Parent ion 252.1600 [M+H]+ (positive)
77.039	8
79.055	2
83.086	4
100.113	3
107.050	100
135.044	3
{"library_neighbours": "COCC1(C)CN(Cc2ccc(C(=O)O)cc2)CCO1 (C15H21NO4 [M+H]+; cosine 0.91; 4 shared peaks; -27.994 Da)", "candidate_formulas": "C11H22FNO4 (-2.2 ppm), C14H21NO3 (+2.3 ppm), C12H23F2NS (+3.2 ppm), C9H22ClN5O (+5.7 ppm); 8 CHNOPSFCl formulas within 10 ppm", "formula": "C14H21NO3", "smiles": "CC(C)C(O)CCNC(=O)Cc1cccc(O)c1", "name": "N-(3-hydroxy-4-methylpentyl)-2-(3-hydroxyphenyl)acetamide", "instrument": "Bruker timsTOF Pro 2", "collision_energy": "40 eV"}
